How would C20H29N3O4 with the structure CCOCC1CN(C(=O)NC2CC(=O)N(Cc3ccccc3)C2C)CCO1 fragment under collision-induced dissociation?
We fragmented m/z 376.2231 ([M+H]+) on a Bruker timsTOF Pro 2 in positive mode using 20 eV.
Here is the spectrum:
# m/z,I
91.055,9
128.071,7
146.118,38
172.097,11
188.107,100
189.117,20
231.114,7
376.224,58
